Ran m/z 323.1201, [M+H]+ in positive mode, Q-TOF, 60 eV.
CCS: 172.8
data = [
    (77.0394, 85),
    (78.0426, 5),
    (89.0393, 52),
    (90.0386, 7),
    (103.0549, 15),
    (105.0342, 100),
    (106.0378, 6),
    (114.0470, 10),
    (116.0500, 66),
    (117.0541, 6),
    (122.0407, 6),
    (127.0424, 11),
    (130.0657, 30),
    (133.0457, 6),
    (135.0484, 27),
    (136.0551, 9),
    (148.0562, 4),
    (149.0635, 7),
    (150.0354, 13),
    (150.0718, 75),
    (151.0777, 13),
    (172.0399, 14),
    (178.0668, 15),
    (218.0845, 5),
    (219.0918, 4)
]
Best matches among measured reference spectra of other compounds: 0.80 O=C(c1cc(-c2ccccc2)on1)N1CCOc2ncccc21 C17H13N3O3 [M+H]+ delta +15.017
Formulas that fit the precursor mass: C18H20ClFO2 (-2.4 ppm), C19H15FN2O2 (+3.3 ppm), C11H16F6N2O2 (+3.8 ppm), C14H16ClFN6 (+6.0 ppm); 61 CHNOPSFCl formulas within 10 ppm
Assigned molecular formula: C19H15FN2O2
Which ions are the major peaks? 178.0668 C10H9FNO+; 172.0399 C10H6NO2+; 150.0718 C9H9FN+; 150.0354 C8H5FNO+; 149.0635 C9H8FN+; 135.0484 C8H6FN+; 122.0407 C7H5FN+; 116.0500 C8H6N+
Output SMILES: O=C(c1cc(-c2ccccc2)on1)N1CCCc2cccc(F)c21
Substance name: 8-fluoro-1-(5-phenyl-1,2-oxazole-3-carbonyl)-1,2,3,4-tetrahydroquinoline
